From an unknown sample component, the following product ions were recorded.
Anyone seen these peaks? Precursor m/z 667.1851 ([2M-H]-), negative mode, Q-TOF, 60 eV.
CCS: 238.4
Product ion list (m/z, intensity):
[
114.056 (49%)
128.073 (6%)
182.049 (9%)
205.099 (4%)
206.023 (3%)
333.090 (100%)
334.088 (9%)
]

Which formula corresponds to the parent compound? C14H17F3N2O2S. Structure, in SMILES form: O=C(O)C1CC1CN1CCCC(c2nc(C(F)(F)F)cs2)C1.
